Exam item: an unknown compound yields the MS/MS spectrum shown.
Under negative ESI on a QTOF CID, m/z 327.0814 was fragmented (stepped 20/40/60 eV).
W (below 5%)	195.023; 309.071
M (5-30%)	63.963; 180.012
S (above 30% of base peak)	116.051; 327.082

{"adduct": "[M-H]-", "formula": "C17H16N2O3S", "smiles": "N#Cc1cccc(CS(=O)(=O)NC2c3ccccc3CC2O)c1"}
